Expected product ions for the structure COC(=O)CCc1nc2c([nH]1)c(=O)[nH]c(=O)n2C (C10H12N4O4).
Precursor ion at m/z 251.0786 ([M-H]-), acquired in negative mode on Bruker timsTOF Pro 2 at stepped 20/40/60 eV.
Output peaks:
big peaks, >30%: 219.0534
mid-size peaks, 5-30%: 148.0513 163.0254 176.0333 176.0467 191.0572 251.0787
small peaks, <5%: 178.0485
CCS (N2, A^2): 157.1
